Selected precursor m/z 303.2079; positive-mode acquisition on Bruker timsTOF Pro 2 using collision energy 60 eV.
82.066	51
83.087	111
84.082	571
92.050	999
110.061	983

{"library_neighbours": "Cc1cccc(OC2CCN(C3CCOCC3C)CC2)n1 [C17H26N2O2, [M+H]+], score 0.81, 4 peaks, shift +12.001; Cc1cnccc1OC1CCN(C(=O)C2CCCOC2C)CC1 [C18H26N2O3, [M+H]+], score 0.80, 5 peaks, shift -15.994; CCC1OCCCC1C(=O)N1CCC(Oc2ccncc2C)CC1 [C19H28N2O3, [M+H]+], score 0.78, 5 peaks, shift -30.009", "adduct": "[M+H]+", "formula": "C18H26N2O2", "fragments": "110.061 C6H8NO+; 92.050 C6H6N+; 84.082 C5H10N+; 83.087 C6H11+; 82.066 C5H8N+", "groups": "amide; pyridine; piperidine", "smiles": "Cc1ccnc(OC2CCN(C(=O)C(C)C3CCC3)CC2)c1", "name": "2-cyclobutyl-1-{4-[(4-methylpyridin-2-yl)oxy]piperidin-1-yl}propan-1-one"}
